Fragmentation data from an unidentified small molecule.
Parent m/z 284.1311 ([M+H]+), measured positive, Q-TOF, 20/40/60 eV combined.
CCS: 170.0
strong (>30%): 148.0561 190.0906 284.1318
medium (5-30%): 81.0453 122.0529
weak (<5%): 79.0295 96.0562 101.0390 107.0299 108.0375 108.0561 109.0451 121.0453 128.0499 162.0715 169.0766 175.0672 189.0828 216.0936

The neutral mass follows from [M+H]+ as 284.1311 - 1.0073 = 283.1238 Da.
Exam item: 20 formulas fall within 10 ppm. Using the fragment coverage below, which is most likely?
C15H14FN5 +1.8 ppm, 98%
C8H22N5O2PS +2.3 ppm, 79%
C12H15F2N5O -2.3 ppm, 96%
C14H19ClFN3 -4.7 ppm, 89%
Equal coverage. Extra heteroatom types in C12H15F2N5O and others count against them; C15H14FN5 stands (+1.8 ppm, RDBE 11).
With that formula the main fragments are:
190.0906 C11H11FN2+, loss of C4H4N3
175.0672 C10H8FN2+, loss of C5H7N3
109.0451 C7H6F+, loss of C8H9N5; fluorobenzyl
81.0453 C4H5N2+, loss of C11H10FN3
Q: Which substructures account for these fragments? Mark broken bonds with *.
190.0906 *Cc1ccc(-n2ccnc2C)c(F)c1
175.0672 *c1ccc(-n2ccnc2C)c(F)c1
109.0451 *Cc1ccc(*)c(F)c1
81.0453 *n1ccnc1C
Our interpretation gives N-{[3-fluoro-4-(2-methyl-1H-imidazol-1-yl)phenyl]methyl}pyrimidin-2-amine (C15H14FN5): Cc1nccn1-c1ccc(CNc2ncccn2)cc1F
